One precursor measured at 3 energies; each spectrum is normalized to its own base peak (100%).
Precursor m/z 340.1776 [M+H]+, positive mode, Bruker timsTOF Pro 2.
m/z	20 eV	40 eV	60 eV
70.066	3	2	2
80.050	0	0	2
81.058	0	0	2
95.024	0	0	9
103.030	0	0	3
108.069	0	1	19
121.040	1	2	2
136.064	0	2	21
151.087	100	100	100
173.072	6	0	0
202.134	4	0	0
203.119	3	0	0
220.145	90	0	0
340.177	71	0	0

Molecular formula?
C18H21N5O2
Inferred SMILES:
CC(C)(C)c1cc(C(=O)N2CCC(Oc3ccc(C#N)cn3)C2)[nH]n1
